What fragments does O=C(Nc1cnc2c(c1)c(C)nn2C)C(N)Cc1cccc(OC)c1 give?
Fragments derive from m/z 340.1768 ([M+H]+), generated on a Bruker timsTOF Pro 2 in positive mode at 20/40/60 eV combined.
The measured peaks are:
{"mzs": [340.1774, 163.0988, 150.0923, 189.0781, 295.1558, 219.1122, 118.0660, 148.0766], "intensities": [100.0, 91.7, 48.2, 30.9, 19.4, 12.4, 9.9, 9.0]}
CCS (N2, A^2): 181.2
